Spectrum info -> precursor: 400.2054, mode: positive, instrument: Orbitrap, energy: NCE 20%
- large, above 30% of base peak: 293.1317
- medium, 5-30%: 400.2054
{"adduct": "[M+H]+", "formula": "C22H29N3O2S", "fragments": "293.1317 C15H21N2O2S+", "groups": "amide, aniline nitrogen, thioether, benzene ring", "smiles": "c1(SCC(=O)NC(C)C)ccccc1C(=O)N(C)CCN(C)c1ccccc1"}
